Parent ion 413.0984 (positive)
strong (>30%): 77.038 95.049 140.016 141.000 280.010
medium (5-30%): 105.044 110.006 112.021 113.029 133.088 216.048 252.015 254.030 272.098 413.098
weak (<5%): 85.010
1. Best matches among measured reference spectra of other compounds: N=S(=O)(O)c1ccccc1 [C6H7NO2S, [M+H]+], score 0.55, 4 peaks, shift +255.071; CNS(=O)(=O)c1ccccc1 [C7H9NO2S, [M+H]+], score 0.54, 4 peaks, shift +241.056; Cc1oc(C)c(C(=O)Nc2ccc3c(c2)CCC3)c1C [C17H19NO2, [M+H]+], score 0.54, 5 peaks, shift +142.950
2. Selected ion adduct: [M+H]+
3. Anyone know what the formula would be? C21H20N2O3S2
4. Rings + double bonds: 13
5. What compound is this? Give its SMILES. CN(c1ccsc1C(=O)Nc1ccc2c(c1)CCC2)S(=O)(=O)c1ccccc1
6. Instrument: Orbitrap ID-X, MSn scans merged into one pseudo-MS2
7. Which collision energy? NCE 15/20/40/60 merged
